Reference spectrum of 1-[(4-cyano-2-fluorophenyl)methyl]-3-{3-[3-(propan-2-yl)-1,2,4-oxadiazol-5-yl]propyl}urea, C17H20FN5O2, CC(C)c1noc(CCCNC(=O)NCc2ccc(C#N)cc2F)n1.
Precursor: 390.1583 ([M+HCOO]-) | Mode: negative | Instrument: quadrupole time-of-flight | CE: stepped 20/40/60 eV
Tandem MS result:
**dominant [>30%]** 324.147
**intermediate [5-30%]** 281.140 172.051 120.026 170.036 100.020 193.107 171.044
**minor [<5%]** 145.041 118.030 344.150 167.061
Ion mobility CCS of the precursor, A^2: 199.9
